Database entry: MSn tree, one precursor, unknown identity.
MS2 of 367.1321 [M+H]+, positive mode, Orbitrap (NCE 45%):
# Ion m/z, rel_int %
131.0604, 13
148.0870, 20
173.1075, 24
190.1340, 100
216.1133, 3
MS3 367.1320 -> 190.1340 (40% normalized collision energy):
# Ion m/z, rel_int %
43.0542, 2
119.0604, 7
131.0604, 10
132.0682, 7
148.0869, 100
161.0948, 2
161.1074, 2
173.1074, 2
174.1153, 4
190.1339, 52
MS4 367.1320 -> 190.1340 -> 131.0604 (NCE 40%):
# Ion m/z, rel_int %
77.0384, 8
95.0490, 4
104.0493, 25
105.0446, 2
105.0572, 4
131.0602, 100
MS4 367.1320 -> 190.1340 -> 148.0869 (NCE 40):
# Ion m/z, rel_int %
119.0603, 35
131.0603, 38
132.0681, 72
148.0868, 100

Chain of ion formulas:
C20H20ClN4O+ -(C9H4ClNO)-> C11H16N3+ -(C3H9N)-> C8H7N2+
C20H20ClN4O+ -(C9H4ClNO)-> C11H16N3+ -(C3H6)-> C8H10N3+
1. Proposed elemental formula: C20H19ClN4O
2. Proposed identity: 5-CHLORO-N-[(1-PROPYL-1H-1,3-BENZODIAZOL-5-YL)METHYL]-1H-INDOLE-2-CARBOXAMIDE
3. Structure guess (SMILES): c1nc2cc(CNC(=O)c3cc4cc(Cl)ccc4[nH]3)ccc2n1CCC
